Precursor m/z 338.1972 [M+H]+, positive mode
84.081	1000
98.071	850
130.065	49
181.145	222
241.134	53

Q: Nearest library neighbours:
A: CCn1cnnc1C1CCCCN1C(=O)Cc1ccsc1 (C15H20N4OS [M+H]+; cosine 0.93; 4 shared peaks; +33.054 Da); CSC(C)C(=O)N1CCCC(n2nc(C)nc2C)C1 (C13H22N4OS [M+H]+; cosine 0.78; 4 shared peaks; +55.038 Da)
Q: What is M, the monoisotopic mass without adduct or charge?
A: 337.1903
Q: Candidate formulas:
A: C11H27N7O3S (+0.9 ppm), C19H23N5O (-1.0 ppm), C14H23F4N5 (+2.9 ppm), C18H27NO5 (+3.0 ppm), C16H32FNOS2 (-3.0 ppm); 11 CHNOPSFCl formulas within 5 ppm
Q: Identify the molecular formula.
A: C19H23N5O
Q: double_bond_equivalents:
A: 11
Q: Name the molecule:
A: 1-[2-(4-ETHYL-4H-1,2,4-TRIAZOL-3-YL)PIPERIDIN-1-YL]-2-(1H-INDOL-3-YL)ETHAN-1-ONE
Q: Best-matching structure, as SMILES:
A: CCn1cnnc1C1CCCCN1C(=O)Cc1c[nH]c2ccccc12
Q: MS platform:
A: Orbitrap ID-X
Q: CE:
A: NCE 30%
